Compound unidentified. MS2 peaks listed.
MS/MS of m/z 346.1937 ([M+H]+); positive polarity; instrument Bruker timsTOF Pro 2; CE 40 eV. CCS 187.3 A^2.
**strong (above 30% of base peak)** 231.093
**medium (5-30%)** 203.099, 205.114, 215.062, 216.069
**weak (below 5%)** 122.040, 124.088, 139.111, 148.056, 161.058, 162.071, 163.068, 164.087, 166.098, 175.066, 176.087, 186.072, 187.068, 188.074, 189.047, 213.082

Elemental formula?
C19H24FN3O2
SMILES:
CC(C)c1c(C(=O)NCC2CCCOC2)cnn1-c1ccc(F)cc1
